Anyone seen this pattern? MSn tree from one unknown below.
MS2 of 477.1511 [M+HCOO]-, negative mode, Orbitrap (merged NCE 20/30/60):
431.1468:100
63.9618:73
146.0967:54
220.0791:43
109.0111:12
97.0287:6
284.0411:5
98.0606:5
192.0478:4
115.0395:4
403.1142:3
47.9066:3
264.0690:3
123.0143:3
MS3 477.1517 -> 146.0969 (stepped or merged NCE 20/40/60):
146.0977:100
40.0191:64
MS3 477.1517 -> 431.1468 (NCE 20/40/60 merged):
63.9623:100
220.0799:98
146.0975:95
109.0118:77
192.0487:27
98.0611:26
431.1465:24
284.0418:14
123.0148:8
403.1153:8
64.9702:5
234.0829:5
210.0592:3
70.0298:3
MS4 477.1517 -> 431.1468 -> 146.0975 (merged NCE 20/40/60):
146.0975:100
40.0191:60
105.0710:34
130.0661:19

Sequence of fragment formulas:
C23H29N2O5S2- -(C13H17NO5S2)-> C10H12N-
C23H29N2O5S2- -(CH2O2)-> C22H27N2O3S2- -(C12H15NO3S2)-> C10H12N-
formula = C22H28N2O3S2
smiles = C(C)(NS(=O)(=O)c1cc2c(s1)CCN(C(=O)C1CCC1)C2)c1ccc(CC)cc1
name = 5-CYCLOBUTANECARBONYL-N-[1-(4-ETHYLPHENYL)ETHYL]-4H,5H,6H,7H-THIENO[3,2-C]PYRIDINE-2-SULFONAMIDE
